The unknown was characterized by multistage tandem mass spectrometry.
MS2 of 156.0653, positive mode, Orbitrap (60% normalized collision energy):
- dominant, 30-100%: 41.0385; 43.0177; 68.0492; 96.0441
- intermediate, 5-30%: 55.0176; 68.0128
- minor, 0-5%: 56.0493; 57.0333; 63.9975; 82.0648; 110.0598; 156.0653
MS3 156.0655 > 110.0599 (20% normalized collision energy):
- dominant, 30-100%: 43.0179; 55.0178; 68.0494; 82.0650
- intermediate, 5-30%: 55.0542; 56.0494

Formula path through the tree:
C7H10NO3+ -(CH2O2)-> C6H8NO+
{"adduct": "[M+H]+", "formula": "C7H9NO3", "smiles": "CCc1nc(C(=O)O)c(C)o1"}
